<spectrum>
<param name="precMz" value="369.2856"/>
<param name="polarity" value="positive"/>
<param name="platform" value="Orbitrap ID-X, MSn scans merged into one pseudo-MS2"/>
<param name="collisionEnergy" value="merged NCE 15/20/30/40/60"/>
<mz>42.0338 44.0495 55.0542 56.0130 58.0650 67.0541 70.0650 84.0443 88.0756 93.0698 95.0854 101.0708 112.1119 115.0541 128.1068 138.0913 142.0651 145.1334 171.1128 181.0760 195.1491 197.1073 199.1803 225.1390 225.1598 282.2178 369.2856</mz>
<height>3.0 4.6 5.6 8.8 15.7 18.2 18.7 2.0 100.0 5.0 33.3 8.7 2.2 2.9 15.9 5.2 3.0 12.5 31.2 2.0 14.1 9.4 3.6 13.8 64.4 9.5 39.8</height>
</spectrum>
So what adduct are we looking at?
[M+H]+
Molecular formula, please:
C19H36N4O3
Q: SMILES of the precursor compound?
CC(CNC(=O)NCC1(N2CCOCC2)CCCCC1)N1CCOCC1
